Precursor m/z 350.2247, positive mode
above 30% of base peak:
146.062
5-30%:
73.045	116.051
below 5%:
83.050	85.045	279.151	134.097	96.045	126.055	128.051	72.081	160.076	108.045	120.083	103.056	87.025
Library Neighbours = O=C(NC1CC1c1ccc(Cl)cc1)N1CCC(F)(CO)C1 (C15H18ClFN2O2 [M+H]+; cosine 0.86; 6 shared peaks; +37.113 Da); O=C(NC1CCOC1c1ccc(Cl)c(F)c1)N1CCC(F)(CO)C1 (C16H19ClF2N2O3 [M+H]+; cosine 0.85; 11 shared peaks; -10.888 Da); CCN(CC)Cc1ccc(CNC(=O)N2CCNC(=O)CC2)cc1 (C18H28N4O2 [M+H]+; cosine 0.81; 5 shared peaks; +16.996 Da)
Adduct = [M+H]+
Neutral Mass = 349.2166
Formula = C19H28FN3O2
Groups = alcohol; tertiary amine; urea; benzene ring; pyrrolidine
Smiles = Cc1ccc(C(CNC(=O)N2CCC(F)(CO)C2)N2CCCC2)cc1
Instrument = Bruker timsTOF Pro 2
Collision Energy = 40 eV
Ccs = 188.7
